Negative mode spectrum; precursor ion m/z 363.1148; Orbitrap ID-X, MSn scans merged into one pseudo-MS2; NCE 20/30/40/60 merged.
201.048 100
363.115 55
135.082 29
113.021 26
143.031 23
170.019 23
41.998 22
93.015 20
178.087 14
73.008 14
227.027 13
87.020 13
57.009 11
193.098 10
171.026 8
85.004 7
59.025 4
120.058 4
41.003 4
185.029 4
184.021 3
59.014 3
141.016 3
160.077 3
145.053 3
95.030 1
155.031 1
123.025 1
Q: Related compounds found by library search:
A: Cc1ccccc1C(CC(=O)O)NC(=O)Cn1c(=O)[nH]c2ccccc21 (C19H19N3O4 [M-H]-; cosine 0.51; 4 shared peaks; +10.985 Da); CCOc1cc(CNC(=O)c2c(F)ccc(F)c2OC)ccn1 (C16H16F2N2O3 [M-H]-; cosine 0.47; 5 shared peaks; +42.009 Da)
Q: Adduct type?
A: [M-H]-
Q: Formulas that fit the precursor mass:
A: C12H27F2N2O2PS2 (+0.3 ppm), C11H15F3N8O3 (+0.4 ppm), C18H18F2N2O4 (-3.8 ppm); 57 CHNOPSFCl formulas within 5 ppm
Q: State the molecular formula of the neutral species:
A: C18H18F2N2O4
